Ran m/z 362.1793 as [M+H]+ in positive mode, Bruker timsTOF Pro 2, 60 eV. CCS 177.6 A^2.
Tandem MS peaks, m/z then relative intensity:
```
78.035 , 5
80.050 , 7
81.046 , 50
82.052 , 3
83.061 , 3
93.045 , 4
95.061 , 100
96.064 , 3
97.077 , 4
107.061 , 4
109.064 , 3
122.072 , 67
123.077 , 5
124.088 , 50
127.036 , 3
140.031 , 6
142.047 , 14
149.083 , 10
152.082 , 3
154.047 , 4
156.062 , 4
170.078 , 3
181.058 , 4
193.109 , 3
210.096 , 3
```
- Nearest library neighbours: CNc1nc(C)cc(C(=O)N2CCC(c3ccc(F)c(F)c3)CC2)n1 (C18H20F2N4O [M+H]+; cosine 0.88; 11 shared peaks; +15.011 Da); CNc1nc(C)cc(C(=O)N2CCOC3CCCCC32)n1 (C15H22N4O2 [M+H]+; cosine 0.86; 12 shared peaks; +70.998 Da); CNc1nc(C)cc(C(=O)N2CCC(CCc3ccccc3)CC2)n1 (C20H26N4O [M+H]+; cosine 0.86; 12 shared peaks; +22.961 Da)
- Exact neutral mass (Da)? 361.1714
- Candidate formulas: C15H22F3N5O2 (-1.5 ppm), C18H21F2N5O (+1.7 ppm), C10H25F2N7O3S (+3.5 ppm), C9H25ClFN9O3 (-9.0 ppm); 54 CHNOPSFCl formulas within 10 ppm
- Molecular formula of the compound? C18H21F2N5O
- Compound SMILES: N1(c2ccc(F)c(F)c2)CCCN(C(=O)c2cc(C)nc(NC)n2)CC1
